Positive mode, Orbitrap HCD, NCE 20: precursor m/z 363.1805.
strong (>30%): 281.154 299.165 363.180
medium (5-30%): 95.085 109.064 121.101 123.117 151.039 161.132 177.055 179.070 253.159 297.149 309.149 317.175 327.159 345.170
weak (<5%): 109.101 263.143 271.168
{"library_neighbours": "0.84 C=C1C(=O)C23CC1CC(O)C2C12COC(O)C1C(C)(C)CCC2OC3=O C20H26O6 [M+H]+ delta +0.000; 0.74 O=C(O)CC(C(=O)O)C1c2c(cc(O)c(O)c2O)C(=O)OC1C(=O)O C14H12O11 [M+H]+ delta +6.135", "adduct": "[M+H]+", "formula": "C20H26O6", "precursor_ion": "C20H27O6+", "class": "Prenol lipids", "smiles": "C=C1C(=O)C23C(=O)OC4CCC(C)(C)C5C(O)OCC45C2CCC1C3O", "name": "Enmein, 13-deoxy-19-hydroxy-, (19R)-"}
